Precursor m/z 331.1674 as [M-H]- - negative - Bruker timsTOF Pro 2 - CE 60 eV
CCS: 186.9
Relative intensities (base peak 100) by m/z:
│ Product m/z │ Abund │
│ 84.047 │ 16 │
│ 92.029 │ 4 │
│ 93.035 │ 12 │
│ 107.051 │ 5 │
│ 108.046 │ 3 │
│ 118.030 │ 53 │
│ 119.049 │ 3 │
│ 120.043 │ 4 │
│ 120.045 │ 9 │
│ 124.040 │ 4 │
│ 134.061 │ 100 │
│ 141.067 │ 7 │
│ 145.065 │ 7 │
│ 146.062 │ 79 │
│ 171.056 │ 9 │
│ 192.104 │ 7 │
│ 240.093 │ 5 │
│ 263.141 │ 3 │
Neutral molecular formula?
C18H24N2O4
Please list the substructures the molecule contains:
amide; methoxy; benzene ring
SMILES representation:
COc1ccc(C2(NC(=O)CNC(=O)C3CC3)CCOCC2)cc1
